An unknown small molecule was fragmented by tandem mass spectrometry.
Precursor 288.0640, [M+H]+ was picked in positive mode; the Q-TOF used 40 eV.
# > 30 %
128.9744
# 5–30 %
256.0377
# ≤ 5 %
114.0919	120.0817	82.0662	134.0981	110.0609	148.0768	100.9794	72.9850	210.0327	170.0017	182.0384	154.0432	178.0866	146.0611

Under [M+H]+, neutral M equals 288.0640 - 1.0073 = 287.0567 Da.
The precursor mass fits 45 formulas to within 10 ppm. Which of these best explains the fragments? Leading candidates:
C12H14ClNO5 +2.3 ppm, 100%
C11H14NO6P +3.0 ppm, 100%
C10H13N3O5S -3.0 ppm, 99%
C12H14ClNO5 and C11H14NO6P tie on the fragments. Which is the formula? C12H14ClNO5 (+2.3 ppm, RDBE 6).
Assigned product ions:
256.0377 C11H11ClNO4+, loss of methanol (CH4O)
128.9744 C5H2ClO2+, loss of C7H13NO3
114.0919 C6H12NO+, loss of C6H3ClO4
What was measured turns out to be COCC1(C(=O)O)CCCN1C(=O)c1ccc(Cl)o1, i.e. C12H14ClNO5.
